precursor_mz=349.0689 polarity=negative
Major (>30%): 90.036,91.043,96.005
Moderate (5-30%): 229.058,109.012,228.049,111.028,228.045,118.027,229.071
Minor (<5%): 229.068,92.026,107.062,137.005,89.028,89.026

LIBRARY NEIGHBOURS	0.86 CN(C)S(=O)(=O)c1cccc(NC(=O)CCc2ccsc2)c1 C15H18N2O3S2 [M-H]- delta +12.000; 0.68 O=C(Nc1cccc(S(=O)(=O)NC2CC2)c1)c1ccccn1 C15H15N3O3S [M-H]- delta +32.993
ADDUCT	[M-H]-
NEUTRAL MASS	350.0759
FORMULA	C16H18N2O3S2
SMILES	O=C(CCc1ccsc1)Nc1cccc(S(=O)(=O)NC2CC2)c1
INSTRUMENT	Bruker timsTOF Pro 2
COLLISION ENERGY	60 eV
CCS	184.0
